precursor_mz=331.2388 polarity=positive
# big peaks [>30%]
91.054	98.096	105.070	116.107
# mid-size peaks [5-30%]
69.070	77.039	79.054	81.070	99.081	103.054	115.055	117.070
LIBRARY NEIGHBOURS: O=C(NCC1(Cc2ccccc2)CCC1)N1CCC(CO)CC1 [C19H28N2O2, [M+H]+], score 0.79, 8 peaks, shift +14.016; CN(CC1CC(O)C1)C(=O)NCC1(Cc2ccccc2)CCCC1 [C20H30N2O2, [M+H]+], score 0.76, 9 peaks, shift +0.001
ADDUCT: [M+H]+
FORMULA: C20H30N2O2
PRECURSOR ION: C20H31N2O2+
FRAGMENTS: 116.107 C6H14NO+; 105.070 C8H9+; 99.081 C6H11O+; 98.096 C6H12N+; 91.054 C7H7+
SMILES: CC(NC(=O)NCCC1CCOC1)C1(c2ccccc2)CCCC1
INSTRUMENT: Bruker timsTOF Pro 2
COLLISION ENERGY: 60 eV
CCS: 179.1
